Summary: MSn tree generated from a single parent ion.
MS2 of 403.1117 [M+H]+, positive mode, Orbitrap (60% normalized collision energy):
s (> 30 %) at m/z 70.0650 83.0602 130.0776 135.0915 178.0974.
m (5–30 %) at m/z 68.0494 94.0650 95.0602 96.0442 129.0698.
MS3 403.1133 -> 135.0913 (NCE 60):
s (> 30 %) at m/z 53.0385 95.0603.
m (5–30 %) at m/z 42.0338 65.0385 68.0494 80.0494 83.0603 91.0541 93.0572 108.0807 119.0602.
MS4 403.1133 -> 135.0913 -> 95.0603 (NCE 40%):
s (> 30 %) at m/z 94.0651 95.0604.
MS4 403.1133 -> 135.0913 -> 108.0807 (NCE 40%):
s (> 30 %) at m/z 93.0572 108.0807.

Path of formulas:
C19H24BrN4O+ -(C11H13BrN2O)-> C8H11N2+ -(C3H4)-> C5H7N2+
C19H24BrN4O+ -(C11H13BrN2O)-> C8H11N2+ -(CHN)-> C7H10N+
Q: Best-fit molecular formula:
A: C19H23BrN4O
Q: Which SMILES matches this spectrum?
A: C1CC1(CNC(=O)N1CCC(n2cc(C)cn2)C1)c1cccc(Br)c1
